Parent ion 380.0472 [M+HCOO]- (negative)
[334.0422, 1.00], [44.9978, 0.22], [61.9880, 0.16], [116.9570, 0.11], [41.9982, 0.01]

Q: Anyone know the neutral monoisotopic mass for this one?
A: 335.0495
Q: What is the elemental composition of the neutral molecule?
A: C15H14ClN3O2S
Q: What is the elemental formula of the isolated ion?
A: C16H15ClN3O4S-
Q: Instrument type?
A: Orbitrap ID-X
Q: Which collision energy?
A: NCE 15%
